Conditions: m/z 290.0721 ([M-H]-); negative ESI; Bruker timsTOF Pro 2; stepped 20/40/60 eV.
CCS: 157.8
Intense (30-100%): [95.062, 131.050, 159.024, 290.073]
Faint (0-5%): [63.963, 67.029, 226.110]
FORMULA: C12H13N5O2S
FRAGMENTS: 159.024 C5H7N2O2S-; 95.062 C5H7N2-
SMILES: CCn1cnc(S(=O)(=O)Nc2cccc3[nH]cnc23)c1
